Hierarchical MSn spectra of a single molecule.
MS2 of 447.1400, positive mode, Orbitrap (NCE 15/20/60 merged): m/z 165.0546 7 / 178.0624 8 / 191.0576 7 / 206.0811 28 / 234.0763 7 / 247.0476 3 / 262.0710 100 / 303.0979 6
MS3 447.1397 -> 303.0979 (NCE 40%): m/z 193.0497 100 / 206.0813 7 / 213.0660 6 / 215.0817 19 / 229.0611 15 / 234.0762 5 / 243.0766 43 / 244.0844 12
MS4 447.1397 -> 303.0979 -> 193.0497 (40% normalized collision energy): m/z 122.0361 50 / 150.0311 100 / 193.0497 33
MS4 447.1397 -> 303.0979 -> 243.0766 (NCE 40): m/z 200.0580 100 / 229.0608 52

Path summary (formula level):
C21H23N2O9+ -(C6H8O4)-> C15H15N2O5+ -(C5H6N2O)-> C10H9O4+
C21H23N2O9+ -(C6H8O4)-> C15H15N2O5+ -(C2H4O2)-> C13H11N2O3+
ADDUCT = [M+H]+
FORMULA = C21H22N2O9
NP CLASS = Shikimates and Phenylpropanoids; Coumarins
SMILES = COc1ccc2cc(N(C)C(=O)C3=NOC4C(O)C=CC(O)C4(O)C3)c(=O)oc2c1OC
NAME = trichodermamide C
